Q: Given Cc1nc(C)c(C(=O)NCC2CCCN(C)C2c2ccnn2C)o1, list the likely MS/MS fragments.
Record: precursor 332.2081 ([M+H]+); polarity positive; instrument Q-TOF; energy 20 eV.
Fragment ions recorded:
110.0968 / 39 [C7H12N+]
124.0395 / 6 [C6H6NO2+]
161.1077 / 7 [C10H13N2+]
180.1497 / 21 [C10H18N3+]
192.1499 / 37 [C11H18N3+]
250.1553 / 10 [C13H20N3O2+]
301.1662 / 100 [C16H21N4O2+]
332.2084 / 64 [C17H26N5O2+]
Ion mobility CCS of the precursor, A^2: 184.6
